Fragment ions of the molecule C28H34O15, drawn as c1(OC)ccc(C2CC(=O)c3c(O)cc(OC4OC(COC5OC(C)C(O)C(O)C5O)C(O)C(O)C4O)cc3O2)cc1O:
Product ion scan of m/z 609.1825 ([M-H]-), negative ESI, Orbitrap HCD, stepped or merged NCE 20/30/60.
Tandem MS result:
n,M/Z,Abund,label
1,107.0132,26,C6H3O2-
2,134.0368,31,C8H6O2-
3,151.0033,76,C7H3O4-
4,164.0110,166,C8H4O4-
5,174.0317,25,C10H6O3-
6,199.0391,37,
7,201.0184,43,C11H5O4-
8,242.0581,58,C14H10O4-
9,257.0803,29,C15H13O4-
10,286.0470,51,C15H10O6-
11,301.0308,27,
12,301.0703,1000,C16H13O6-
13,325.0702,34,C18H13O6-
14,609.1807,104,C28H33O15-
